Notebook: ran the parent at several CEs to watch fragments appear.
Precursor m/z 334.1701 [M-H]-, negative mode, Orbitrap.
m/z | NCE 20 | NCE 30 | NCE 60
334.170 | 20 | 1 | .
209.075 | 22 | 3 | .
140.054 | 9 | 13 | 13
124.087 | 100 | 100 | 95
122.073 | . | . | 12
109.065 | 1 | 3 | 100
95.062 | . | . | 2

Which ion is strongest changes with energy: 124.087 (C6H10N3-) at the low end, 109.065 (C5H7N3-) at the high end.
1. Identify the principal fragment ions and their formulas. 209.075 C10H13N2OS-, 140.054 C7H10NS-, 124.087 C6H10N3-, 122.073 C6H8N3-, 109.065 C5H7N3-
2. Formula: C16H25N5OS
3. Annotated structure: CCc1cc(NC(=O)NC(C)c2nc(C(C)(C)C)cs2)n(C)n1
